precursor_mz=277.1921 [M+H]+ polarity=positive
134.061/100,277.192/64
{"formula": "C16H24N2O2", "smiles": "CC(C)CC1COCCN1C(=O)c1ccc(CN)cc1", "instrument": "Bruker timsTOF Pro 2", "collision_energy": "20 eV"}
